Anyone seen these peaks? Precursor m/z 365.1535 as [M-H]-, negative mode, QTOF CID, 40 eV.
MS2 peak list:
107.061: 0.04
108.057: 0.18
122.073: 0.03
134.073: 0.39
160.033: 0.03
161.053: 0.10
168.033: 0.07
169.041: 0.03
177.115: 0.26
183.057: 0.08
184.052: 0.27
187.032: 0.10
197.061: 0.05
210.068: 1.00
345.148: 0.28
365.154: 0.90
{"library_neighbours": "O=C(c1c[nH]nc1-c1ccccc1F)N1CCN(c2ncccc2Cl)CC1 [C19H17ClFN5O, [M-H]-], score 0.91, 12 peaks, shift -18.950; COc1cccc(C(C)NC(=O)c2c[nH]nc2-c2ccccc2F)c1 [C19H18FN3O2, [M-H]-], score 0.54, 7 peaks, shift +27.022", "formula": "C19H19FN6O", "fragments": "345.148 C19H17N6O-, 210.068 C12H8N3O-, 134.073 C7H8N3-", "rdbe": "13", "name": "4-{4-[3-(2-fluorophenyl)-1H-pyrazole-4-carbonyl]piperazin-1-yl}-2-methylpyrimidine", "smiles": "Cc1nccc(N2CCN(C(=O)c3c[nH]nc3-c3ccccc3F)CC2)n1"}
